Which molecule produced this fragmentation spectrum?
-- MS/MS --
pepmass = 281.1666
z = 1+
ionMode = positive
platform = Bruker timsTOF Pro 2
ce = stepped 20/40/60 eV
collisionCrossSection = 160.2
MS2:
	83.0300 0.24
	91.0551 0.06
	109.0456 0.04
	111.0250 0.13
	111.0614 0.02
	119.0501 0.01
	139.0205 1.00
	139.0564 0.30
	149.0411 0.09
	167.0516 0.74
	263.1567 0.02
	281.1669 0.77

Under [M+H]+, neutral M equals 281.1666 - 1.0073 = 280.1593 Da.
We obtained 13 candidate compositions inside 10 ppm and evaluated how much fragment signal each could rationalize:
C8H21FN8S -0.2 ppm, 76%
C15H21FN2O2 +2.2 ppm, 100%
C10H22ClFN6 +5.3 ppm, 81%
C18H20N2O +6.3 ppm, 88%
For C15H21FN2O2, m/z 83.0300 corresponds to C5H4F+; C18H20N2O offers no such fragment.
Formula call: C15H21FN2O2 | +2.2 ppm | RDBE 6
Diagnostic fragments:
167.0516 C9H8FO2+, loss of C6H14N2
149.0411 C9H6FO+, loss of C6H16N2O
139.0564 C8H8FO+, loss of C7H14N2O
139.0205 C7H4FO2+, loss of C8H18N2
111.0250 C6H4FO+, loss of C9H18N2O
109.0456 C7H6F+, loss of C8H16N2O2; fluorobenzyl
83.0300 C5H4F+, loss of C10H18N2O2
Bond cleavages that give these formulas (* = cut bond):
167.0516 *C(=O)c1cccc(F)c1OCC
139.0564 *c1cccc(F)c1OCC
139.0205 *Oc1c(F)cccc1C(*)=O
111.0250 *Oc1c(*)cccc1F
Identified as CCOc1c(F)cccc1C(=O)N1CCC(CNC)C1 (molecular formula C15H21FN2O2).
